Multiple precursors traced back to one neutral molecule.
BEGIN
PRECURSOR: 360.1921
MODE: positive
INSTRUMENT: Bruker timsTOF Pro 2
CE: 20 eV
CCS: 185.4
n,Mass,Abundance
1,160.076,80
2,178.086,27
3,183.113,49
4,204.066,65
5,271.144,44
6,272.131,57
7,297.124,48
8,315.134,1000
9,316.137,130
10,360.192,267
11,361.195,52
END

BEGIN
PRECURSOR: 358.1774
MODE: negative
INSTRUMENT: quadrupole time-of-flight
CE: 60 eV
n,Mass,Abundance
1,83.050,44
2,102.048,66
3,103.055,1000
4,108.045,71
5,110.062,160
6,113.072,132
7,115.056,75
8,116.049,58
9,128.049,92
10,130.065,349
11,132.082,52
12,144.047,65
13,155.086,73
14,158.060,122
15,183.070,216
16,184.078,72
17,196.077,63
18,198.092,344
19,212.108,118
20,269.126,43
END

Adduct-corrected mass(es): 359.1848 from 360.1921 as [M+H]+, 359.1847 from 358.1774 as [M-H]-.
- Neutral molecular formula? C19H25N3O4
- What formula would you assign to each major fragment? from the [M-H]- precursor, 198.092 C13H12NO-, 183.070 C12H9NO-, 130.065 C9H8N-, 110.062 C6H8NO-, 103.055 C8H7-
- What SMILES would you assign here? CN(C)C(=O)N1CCC(C(=O)N2CCc3cccc(C(=O)O)c3C2)CC1
